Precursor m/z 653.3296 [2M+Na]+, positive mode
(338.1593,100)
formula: C16H21N5O2
fragments: 338.1593 C16H21N5NaO2+
instrument: Bruker timsTOF Pro 2
collision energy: stepped 20/40/60 eV
ccs: 271.9
